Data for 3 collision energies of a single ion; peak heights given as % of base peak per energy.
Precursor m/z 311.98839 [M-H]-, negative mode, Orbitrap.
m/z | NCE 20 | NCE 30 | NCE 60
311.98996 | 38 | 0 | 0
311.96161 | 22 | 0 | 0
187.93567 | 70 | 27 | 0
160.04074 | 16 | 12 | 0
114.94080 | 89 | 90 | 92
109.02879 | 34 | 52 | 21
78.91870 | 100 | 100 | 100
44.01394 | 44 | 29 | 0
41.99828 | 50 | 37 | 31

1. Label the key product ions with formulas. 187.93567 C5H3BrNO2-; 109.02879 C6H5O2-; 78.91870 Br-; 44.01394 CH2NO-; 41.99828 CNO-
2. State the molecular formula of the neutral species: C12H12BrNO4
3. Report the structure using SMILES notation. O=C(NCCC(O)c1ccco1)c1ccc(Br)o1
